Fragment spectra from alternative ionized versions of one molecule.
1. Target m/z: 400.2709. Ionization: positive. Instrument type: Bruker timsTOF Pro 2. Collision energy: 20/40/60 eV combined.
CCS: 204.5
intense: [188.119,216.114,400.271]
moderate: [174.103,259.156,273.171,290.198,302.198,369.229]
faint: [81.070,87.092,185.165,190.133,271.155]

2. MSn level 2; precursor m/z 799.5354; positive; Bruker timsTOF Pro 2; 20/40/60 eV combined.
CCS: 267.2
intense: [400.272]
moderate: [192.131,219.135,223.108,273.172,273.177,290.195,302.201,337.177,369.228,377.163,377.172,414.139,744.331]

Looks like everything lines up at 399.2636 from 400.2709 as [M+H]+; 399.2641 from 799.5354 as [2M+H]+ neutral.
Composition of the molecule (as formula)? C22H33N5O2
Identify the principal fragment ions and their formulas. from the [2M+H]+ precursor, 400.272 C22H34N5O2+, 369.228 C21H29N4O2+, 273.172 C15H21N4O+
Canonical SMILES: Cc1nc2c(c(C)nn2C)c(C)c1CC(=O)N1CCN(C)C2(CCOCC2)CC1
